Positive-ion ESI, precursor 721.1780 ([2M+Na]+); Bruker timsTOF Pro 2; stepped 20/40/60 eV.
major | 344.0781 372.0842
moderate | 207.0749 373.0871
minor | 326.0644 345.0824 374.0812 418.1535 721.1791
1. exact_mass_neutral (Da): 349.0942
2. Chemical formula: C15H16ClN5O3
3. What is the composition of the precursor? C30H32Cl2N10NaO6+
